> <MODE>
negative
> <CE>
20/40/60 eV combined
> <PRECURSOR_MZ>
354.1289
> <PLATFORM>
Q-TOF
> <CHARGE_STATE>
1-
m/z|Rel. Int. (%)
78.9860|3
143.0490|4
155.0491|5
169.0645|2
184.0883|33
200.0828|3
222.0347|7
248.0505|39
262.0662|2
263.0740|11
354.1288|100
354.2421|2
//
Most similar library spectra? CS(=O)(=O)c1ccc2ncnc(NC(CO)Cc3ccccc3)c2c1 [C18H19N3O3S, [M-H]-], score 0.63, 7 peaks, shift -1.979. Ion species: [M-H]-. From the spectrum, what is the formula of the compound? C19H21N3O2S. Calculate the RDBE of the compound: 11. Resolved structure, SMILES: CCC(Cc1ccccc1)Nc1ncnc2ccc(S(C)(=O)=O)cc12.
